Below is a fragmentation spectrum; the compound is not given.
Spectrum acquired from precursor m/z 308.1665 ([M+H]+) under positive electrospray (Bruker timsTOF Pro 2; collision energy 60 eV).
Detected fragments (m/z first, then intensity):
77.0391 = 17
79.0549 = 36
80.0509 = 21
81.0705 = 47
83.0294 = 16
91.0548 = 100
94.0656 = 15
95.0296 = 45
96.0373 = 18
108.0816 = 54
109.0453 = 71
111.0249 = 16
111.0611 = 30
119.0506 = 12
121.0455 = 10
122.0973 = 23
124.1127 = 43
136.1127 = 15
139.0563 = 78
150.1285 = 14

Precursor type [M+H]+; M(neutral) = 308.1665 - 1.0073 = 307.1592 Da.
Accurate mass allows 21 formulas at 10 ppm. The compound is C17H22FNO3 (+2.8 ppm, 7 rings plus double bonds).
Explaining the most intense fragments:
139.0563 C8H8FO+, loss of C9H15NO2
124.1127 C8H14N+, loss of C9H9FO3
111.0611 C7H8F+, loss of C10H15NO3
111.0249 C6H4FO+, loss of C11H19NO2
109.0453 C7H6F+, loss of C10H17NO3; fluorobenzyl
96.0373 C6H5F+, loss of C11H18NO3
95.0296 C6H4F+, loss of C11H19NO3
81.0705 C6H9+, loss of C11H14FNO3
77.0391 C6H5+, loss of C11H18FNO3; phenyl
It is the C17H22FNO3 compound drawn as O=C(O)C1CC2CCCCC2N1CCOc1ccccc1F.
